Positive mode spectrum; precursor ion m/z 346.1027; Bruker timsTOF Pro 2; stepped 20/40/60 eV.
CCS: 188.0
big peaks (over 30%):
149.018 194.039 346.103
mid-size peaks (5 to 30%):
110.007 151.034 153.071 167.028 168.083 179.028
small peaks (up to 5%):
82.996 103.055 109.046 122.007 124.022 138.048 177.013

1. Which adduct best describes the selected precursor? [M+H]+
2. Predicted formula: C17H16FN3O2S
3. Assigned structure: CC(NC(=O)c1cnc2snc(C)c2c1)c1ccc(F)c(OC)c1
